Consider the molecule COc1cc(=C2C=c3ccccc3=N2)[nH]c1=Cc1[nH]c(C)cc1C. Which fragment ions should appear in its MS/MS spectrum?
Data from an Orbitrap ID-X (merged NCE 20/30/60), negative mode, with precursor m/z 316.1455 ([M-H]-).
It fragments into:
m/z (Th) | I(rel) | assignment
140.0503 | 9 | 
269.0949 | 9 | 
284.1183 | 9 | C19H14N3-
286.0979 | 9 | C18H12N3O-
300.1131 | 15 | C19H14N3O-
301.1208 | 100 | C19H15N3O-
316.1443 | 84 | C20H18N3O-
